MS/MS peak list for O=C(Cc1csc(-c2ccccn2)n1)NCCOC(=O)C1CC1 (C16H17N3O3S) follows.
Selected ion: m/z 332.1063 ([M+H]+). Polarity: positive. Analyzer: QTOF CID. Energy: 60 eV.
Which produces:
(175.033,100) / (105.046,35) / (70.996,11) / (202.044,9) / (203.028,8) / (131.061,3) / (78.035,2) / (113.060,2)
CCS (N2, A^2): 174.7
